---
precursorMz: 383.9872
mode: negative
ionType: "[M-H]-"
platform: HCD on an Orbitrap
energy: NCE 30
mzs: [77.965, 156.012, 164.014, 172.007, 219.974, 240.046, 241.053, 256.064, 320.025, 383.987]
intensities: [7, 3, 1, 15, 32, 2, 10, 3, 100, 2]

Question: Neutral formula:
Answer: C14H12ClN3O4S2
Question: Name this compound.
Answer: Indisulam
Question: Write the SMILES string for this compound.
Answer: NS(=O)(=O)c1ccc(S(=O)(=O)Nc2cccc3c(Cl)c[nH]c23)cc1
